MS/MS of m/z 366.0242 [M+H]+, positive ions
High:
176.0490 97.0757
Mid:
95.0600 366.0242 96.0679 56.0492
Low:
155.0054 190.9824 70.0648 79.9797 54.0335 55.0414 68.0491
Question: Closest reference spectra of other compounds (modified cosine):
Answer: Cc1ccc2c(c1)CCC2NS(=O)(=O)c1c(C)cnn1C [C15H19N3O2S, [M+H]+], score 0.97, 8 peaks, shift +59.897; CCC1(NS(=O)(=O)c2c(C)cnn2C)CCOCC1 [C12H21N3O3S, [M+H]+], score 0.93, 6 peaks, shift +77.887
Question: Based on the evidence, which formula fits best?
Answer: C13H14Cl2FN3O2S
Question: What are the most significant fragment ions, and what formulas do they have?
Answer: 176.0490 C5H10N3O2S+; 97.0757 C5H9N2+; 96.0679 C5H8N2+; 95.0600 C5H7N2+
Question: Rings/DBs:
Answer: 7
Question: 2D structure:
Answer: Cn1ncc(C)c1S(=O)(=O)NC(C)c1cc(F)c(Cl)cc1Cl
Question: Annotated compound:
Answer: N-[1-(2,4-dichloro-5-fluorophenyl)ethyl]-1,4-dimethyl-1H-pyrazole-5-sulfonamide
Question: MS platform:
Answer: Orbitrap ID-X
Question: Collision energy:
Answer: NCE 20/30/60 merged
